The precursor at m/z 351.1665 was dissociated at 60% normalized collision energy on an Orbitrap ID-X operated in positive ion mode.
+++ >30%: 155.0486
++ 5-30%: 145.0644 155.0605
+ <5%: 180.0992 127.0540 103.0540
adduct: [M+H]+
neutral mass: 350.1606
candidate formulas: C22H20F2N2 (-0.7 ppm), C12H26F3N2O4P (+2.8 ppm), C19H21F3N2O (-3.9 ppm), C17H23FN4OS (+4.5 ppm), C15H27ClN2O5 (-4.6 ppm); 28 CHNOPSFCl formulas within 5 ppm
formula: C19H21F3N2O
groups: amide, tertiary amine, benzene ring, piperidine, trifluoromethyl
smiles: O=C(NCC1CCN(CC(F)(F)F)CC1)c1cccc2ccccc12
